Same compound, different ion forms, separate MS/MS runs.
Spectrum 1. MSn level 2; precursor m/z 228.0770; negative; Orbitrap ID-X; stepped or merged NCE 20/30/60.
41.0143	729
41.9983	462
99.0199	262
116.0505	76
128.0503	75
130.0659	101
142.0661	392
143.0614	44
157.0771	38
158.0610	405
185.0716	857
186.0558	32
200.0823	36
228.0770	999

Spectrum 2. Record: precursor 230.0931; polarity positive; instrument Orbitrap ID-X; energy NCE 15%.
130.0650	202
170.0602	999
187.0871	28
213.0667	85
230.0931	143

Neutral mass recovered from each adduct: 229.0843 from 228.0770 as [M-H]-; 229.0858 from 230.0931 as [M+H]+.
{"formula": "C12H11N3O2", "fragments": "from the [M+H]+ precursor, 213.0667 C12H9N2O2+, 170.0602 C11H8NO+, 130.0650 C9H8N+", "smiles": "NC1=NC(=O)C(Cc2c[nH]c3ccccc23)O1", "name": "(5R)-2-imino-5-(1H-indol-3-ylmethyl)-5H-1,3-oxazol-4-ol", "reported_from": "Streptomyces griseus"}
